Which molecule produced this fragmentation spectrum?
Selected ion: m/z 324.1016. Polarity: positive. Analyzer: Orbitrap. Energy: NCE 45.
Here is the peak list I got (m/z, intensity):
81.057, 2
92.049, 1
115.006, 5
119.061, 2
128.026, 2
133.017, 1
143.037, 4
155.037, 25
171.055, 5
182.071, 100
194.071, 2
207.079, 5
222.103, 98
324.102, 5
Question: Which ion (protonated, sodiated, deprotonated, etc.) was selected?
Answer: [M+H]+
Question: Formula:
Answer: C17H14ClN5
Question: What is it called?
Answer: 2-{3-[(4-chloro-1H-pyrazol-1-yl)methyl]azetidin-1-yl}quinoline-4-carbonitrile
Question: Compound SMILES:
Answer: n1c(N2CC(Cn3cc(Cl)cn3)C2)cc(C#N)c2ccccc12
